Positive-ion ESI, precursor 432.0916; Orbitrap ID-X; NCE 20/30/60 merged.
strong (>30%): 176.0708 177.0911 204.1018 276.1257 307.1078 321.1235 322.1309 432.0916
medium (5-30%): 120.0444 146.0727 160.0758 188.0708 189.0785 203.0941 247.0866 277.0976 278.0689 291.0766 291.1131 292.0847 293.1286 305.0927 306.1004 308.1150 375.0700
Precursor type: [M+H]+. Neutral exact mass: 431.0845. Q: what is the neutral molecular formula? C20H22BrN3O3. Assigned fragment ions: 322.1309 C19H18N2O3+, 321.1235 C19H17N2O3+, 307.1078 C18H15N2O3+, 276.1257 C18H16N2O+, 176.0708 C10H10NO2+. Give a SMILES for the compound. CNC(=O)N1N=C(c2ccc(Br)cc2)c2cc(OC)c(OC)cc2CC1C. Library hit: (S)-1-(4-Bromophenyl)-7,8-dimethoxy-N,4-dimethyl-4,5-dihydro-3H-benzo[d][1,2]diazepine-3-carboxamide.
